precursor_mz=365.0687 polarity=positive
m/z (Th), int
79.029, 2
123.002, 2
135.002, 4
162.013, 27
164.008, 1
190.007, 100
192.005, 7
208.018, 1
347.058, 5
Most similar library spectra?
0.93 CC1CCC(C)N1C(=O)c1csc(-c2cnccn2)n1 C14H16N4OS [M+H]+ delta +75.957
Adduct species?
[M+H]+
Formulas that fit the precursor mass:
C18H9FN4O4 (+1.8 ppm), C16H11F3N4OS (+2.4 ppm), C15H16ClF3N2OS (-2.7 ppm); 150 CHNOPSFCl formulas within 10 ppm
What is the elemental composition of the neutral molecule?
C16H11F3N4OS
Structure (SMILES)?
Cc1ccc(NC(=O)c2csc(-c3cnccn3)n2)cc1C(F)(F)F
MS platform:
Bruker timsTOF Pro 2
CE:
40 eV
Collision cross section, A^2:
182.5
